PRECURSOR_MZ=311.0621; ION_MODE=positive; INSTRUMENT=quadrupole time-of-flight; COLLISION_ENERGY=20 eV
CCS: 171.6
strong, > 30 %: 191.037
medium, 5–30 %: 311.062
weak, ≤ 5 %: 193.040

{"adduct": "[M+H]+", "candidate_formulas": "C11H10N4O7 (-0.4 ppm), C14H15ClN2O2S (+1.8 ppm), C10H5F3N8O (+3.2 ppm), C13H12FN2O4P (+9.5 ppm); 83 CHNOPSFCl formulas within 10 ppm", "formula": "C14H15ClN2O2S", "fragments": "191.037 C10H8ClN2+", "groups": "sulfone; benzene ring; pyrazole; aryl chloride", "smiles": "O=S(=O)(Cc1ccn(-c2ccc(Cl)cc2)n1)CC1CC1", "name": "1-(4-chlorophenyl)-3-(cyclopropylmethanesulfonylmethyl)-1H-pyrazole"}
